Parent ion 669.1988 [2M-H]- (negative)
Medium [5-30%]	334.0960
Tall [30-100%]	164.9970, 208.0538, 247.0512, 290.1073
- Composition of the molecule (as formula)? C16H18ClN3O3
- Interpreted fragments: 334.0960 C16H17ClN3O3-; 290.1073 C15H17ClN3O-; 208.0538 C11H11ClNO-
- What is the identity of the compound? 1-({[(3-chlorophenyl)methyl](propan-2-yl)carbamoyl}methyl)-1H-pyrazole-4-carboxylic acid
- Connectivity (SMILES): CC(C)N(Cc1cccc(Cl)c1)C(=O)Cn1cc(C(=O)O)cn1
- MS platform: Bruker timsTOF Pro 2
- CE: 60 eV
- CCS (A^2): 267.2
